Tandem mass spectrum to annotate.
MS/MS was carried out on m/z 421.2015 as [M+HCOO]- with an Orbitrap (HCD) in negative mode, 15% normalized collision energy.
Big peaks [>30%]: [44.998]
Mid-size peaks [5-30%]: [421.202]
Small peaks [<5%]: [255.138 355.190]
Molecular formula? C22H29FO4
Functional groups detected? ketone; alcohol; steroid-type tetracycle
Substance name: fluorometholone
In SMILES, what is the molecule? CC(=O)C1(O)CCC2C3CC(C)C4=CC(=O)C=CC4(C)C3(F)C(O)CC21C
